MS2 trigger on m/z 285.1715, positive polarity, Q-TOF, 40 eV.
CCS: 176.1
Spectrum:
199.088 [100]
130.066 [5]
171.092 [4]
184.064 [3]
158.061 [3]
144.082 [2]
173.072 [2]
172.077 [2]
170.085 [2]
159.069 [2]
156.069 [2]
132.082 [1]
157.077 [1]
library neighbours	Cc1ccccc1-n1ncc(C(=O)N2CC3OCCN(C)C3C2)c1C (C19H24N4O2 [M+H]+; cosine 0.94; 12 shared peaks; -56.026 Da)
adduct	[M+H]+
neutral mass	284.1637
candidate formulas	C16H20N4O (+1.8 ppm), C12H25FO6 (+2.5 ppm), C14H25N2O2P (-4.0 ppm), C11H20F4N4 (+6.4 ppm); 16 CHNOPSFCl formulas within 10 ppm
formula	C16H20N4O
fragments	199.088 C12H11N2O+, 184.064 C11H8N2O+, 171.092 C11H11N2+
smiles	Cc1ccccc1-n1ncc(C(=O)NC2CCNC2)c1C
